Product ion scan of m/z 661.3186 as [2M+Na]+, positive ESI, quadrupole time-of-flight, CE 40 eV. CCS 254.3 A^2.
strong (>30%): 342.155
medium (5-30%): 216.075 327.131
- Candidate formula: C15H21N5O3
- Annotate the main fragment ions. 342.155 C15H21N5NaO3+; 216.075 C9H11N3NaO2+
- Which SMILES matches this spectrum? COc1c(CNC(=O)c2nn3c(c2C)OCCC3)c(C)nn1C
